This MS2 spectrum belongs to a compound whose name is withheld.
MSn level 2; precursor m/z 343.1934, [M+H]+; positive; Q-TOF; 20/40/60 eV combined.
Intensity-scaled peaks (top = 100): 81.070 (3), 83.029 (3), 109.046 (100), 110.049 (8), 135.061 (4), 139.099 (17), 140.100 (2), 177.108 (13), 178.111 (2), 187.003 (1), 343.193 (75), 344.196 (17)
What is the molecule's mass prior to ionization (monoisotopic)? 342.1856. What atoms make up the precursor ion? C19H24FN4O+. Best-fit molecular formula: C19H23FN4O. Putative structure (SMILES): Cc1nnc(NC(=O)C2(c3ccc(F)cc3)CCCCC2)n1C1CC1. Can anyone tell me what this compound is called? N-(4-cyclopropyl-5-methyl-4H-1,2,4-triazol-3-yl)-1-(4-fluorophenyl)cyclohexane-1-carboxamide.
